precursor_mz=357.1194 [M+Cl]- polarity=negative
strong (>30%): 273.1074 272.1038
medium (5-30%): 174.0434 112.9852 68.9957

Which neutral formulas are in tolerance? C12H18N8O3 (-0.6 ppm), C12H23F5N2S (-0.7 ppm), C17H20F2N2O2 (+2.2 ppm); 22 CHNOPSFCl formulas within 5 ppm
Formula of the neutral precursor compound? C17H20F2N2O2
Determine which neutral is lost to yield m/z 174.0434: C8H14ClF2
Output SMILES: NC(=O)c1cccc2c1CCCN2C(=O)C1CCC(F)(F)CC1
MS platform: Orbitrap ID-X, MSn scans merged into one pseudo-MS2
Energy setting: merged NCE 15/20/40/60
